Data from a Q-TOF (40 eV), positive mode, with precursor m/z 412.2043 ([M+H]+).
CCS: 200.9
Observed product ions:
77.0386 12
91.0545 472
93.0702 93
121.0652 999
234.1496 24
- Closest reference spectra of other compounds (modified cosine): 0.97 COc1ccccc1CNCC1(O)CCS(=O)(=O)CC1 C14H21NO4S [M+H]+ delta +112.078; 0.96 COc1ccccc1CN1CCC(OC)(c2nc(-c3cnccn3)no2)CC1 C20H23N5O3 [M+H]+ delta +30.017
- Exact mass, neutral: 411.1958
- Which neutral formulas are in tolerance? C16H26FN9OS (+1.3 ppm), C23H26FN3O3 (+2.9 ppm), C15H27F6N3O3 (+3.3 ppm); 91 CHNOPSFCl formulas within 10 ppm
- Molecular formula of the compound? C23H26FN3O3
- Write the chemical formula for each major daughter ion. 121.0652 C8H9O+; 93.0702 C7H9+; 91.0545 C7H7+
- Give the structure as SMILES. COc1ccccc1CN(Cc1nc(-c2ccc(C)c(F)c2)no1)CC1CCCO1
